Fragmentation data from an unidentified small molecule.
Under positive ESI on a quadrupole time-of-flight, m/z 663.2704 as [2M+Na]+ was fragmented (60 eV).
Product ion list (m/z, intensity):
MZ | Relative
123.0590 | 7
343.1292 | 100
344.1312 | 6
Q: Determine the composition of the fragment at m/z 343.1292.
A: C16H21ClN4NaO+
Q: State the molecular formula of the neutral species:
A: C16H21ClN4O
Q: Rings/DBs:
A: 8
Q: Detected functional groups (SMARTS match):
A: amide; pyridine; pyrazole; aryl chloride
Q: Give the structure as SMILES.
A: Cc1c(Cl)c(C(=O)NCC(c2cccnc2)C(C)C)nn1C
